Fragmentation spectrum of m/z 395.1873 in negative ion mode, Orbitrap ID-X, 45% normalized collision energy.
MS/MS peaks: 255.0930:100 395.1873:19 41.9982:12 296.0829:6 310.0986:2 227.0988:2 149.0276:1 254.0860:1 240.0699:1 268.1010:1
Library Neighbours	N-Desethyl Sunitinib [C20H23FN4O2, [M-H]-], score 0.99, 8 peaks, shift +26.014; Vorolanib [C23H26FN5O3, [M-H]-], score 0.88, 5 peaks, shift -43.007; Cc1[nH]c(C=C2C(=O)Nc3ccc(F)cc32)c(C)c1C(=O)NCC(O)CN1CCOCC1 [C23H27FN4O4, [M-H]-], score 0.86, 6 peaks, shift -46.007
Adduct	[M-H]-
Formula	C22H25FN4O2
Rdbe	12
Smiles	Cc1[nH]c(C=C2C(=O)Nc3ccc(F)cc32)c(C)c1C(=O)NCCN1CCCC1
Name	Toceranib
